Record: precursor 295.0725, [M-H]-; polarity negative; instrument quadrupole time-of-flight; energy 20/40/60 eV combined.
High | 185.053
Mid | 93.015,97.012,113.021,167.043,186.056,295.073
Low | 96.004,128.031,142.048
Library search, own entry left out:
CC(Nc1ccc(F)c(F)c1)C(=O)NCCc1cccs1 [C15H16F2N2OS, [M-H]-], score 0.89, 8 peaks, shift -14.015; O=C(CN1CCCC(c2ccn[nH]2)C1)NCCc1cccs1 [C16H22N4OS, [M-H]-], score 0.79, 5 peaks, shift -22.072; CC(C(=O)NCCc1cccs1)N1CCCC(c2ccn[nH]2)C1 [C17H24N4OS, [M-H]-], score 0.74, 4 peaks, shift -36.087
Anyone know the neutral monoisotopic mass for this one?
296.0795
Based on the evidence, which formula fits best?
C14H14F2N2OS
Loss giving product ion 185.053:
C6H6S
Q: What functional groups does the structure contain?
amide, aniline nitrogen, benzene ring, thiophene, aryl fluoride
Connectivity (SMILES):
O=C(CNc1cc(F)cc(F)c1)NCCc1cccs1
